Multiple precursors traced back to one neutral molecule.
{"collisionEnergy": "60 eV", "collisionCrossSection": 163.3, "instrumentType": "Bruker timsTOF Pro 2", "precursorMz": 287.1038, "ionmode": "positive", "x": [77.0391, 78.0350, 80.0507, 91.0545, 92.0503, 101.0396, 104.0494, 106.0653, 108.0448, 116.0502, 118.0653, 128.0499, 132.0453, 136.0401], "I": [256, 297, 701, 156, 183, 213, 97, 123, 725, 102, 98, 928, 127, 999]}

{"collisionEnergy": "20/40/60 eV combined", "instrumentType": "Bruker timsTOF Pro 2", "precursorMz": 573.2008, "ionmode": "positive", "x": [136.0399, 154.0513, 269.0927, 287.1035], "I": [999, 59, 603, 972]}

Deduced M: 286.0965 from 287.1038 as [M+H]+, 286.0968 from 573.2008 as [2M+H]+.
Provide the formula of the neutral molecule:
C15H14N2O4
Determine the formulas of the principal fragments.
from the [2M+H]+ precursor, 287.1035 C15H15N2O4+; 269.0927 C15H13N2O3+; 136.0399 C7H6NO2+
What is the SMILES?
O=C(O)Cc1ccccc1NC(=O)c1coc(C2CC2)n1
Known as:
2-[2-(2-cyclopropyl-1,3-oxazole-4-amido)phenyl]acetic acid
